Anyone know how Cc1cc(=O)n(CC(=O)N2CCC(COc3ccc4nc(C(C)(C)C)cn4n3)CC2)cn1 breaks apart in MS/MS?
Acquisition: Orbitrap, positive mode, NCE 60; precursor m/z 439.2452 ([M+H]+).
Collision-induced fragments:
```text
> 192.113 100 C10H14N3O+;
> 177.090 8 C9H11N3O+;
> 151.050 20 C7H7N2O2+;
> 141.066 14;
> 136.051 7 C6H6N3O+;
> 123.055 5 C6H7N2O+;
> 111.055 4 C5H7N2O+;
> 98.096 42 C6H12N+;
> 55.018 9 C3H3O+
```
